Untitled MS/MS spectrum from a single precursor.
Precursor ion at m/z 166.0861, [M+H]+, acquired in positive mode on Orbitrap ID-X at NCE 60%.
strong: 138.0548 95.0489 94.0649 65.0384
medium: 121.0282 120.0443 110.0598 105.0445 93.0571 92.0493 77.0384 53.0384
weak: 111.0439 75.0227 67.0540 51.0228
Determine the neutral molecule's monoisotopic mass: 165.0790
Elemental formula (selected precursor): C9H12NO2+
Main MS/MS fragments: 138.0548 C7H8NO2+, 95.0489 C6H7O+, 94.0649 C6H8N+
Assign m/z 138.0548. C7H8NO2+
What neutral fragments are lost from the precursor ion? C2H4 (ethylene) to 138.0548
Diagnostic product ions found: 77.0384 = phenyl
Formula: C9H11NO2
RDBE: 5
Predicted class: Benzene and substituted derivatives / Benzoic acids and derivatives
What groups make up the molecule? ester; aniline nitrogen; benzene ring
Tentative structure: CCOC(=O)c1cccc(N)c1
Chemical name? Ethyl 3-aminobenzoate
